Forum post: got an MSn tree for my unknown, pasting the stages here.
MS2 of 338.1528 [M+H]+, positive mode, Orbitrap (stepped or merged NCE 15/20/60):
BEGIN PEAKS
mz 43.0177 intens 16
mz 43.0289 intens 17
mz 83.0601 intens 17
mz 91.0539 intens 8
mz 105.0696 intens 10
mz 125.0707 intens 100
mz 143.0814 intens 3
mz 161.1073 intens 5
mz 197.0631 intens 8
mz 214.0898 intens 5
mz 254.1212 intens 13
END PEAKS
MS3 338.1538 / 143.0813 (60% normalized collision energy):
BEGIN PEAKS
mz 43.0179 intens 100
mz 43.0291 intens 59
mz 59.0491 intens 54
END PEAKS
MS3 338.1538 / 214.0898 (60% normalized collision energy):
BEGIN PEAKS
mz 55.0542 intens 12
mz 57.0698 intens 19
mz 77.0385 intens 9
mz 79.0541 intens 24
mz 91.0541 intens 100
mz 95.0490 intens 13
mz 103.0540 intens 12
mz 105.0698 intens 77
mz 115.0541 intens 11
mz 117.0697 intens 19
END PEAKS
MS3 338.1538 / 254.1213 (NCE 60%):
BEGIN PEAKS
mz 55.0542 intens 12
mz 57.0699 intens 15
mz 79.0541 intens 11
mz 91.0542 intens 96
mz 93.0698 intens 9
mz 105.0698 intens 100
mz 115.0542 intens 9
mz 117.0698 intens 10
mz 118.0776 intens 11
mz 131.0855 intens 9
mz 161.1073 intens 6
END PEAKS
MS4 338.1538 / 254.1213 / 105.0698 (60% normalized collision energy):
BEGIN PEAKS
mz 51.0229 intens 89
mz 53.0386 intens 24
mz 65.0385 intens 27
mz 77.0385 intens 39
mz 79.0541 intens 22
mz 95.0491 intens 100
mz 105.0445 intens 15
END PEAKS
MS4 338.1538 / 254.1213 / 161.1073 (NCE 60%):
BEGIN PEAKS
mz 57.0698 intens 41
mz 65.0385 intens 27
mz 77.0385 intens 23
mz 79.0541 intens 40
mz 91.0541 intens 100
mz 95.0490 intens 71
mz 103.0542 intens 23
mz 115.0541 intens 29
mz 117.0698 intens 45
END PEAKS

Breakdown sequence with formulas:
C16H24N3O3S+, minus C6H8N2O gives C10H16NO2S+
C16H24N3O3S+, minus C3H4N2O gives C13H20NO2S+
1. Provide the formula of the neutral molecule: C16H23N3O3S
2. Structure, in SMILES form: Cc1nc(C(C)(C)NS(=O)(=O)c2ccc(C(C)(C)C)cc2)no1
3. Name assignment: 4-tert-butyl-N-[2-(5-methyl-1,2,4-oxadiazol-3-yl)propan-2-yl]benzene-1-sulfonamide
